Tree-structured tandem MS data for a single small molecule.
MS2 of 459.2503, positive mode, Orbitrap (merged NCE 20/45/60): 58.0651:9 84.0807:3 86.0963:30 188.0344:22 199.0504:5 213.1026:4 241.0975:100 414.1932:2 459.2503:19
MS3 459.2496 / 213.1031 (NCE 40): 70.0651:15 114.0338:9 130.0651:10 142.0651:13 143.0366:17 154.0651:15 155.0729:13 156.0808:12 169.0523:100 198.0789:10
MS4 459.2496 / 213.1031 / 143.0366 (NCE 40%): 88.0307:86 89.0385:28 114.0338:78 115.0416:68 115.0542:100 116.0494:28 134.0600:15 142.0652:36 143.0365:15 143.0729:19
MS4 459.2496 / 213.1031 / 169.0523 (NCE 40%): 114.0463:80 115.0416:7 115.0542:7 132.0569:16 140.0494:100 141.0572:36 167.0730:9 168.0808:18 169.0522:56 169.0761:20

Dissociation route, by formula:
C26H31N6O2+, minus C13H18N4O gives C13H13N2O+, minus C4H8N gives C9H5NO+
C26H31N6O2+, minus C13H18N4O gives C13H13N2O+, minus C2H6N gives C11H7NO+
Identify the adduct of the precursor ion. [M+H]+. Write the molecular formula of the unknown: C26H30N6O2. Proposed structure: CC1CCNC(=O)c2cc3ccc(C(=O)Nc4nc5ccccc5n4CCCN(C)C)cc3n21.
